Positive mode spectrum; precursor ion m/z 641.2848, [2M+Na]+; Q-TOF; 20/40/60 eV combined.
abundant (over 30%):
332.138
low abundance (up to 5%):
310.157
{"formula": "C18H19N3O2"}
